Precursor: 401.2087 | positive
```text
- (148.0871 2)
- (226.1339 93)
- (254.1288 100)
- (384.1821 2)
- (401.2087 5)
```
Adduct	[M+H]+
Formula	C23H24N6O
Precursor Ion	C23H25N6O+
Smiles	Cc1cc(C)nc(NC(Cc2ccccc2)C(=O)NCc2nc3ccccc3[nH]2)n1
Instrument	Orbitrap ID-X
Collision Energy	NCE 20%
